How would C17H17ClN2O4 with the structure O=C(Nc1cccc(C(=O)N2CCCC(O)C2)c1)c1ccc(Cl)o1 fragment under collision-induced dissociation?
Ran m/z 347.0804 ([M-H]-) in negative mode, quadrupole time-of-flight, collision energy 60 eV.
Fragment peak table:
- Intense, > 30 %: 65.003 118.030
- Moderate, 5–30 %: 116.052 120.047 144.044 185.034 197.072 201.104
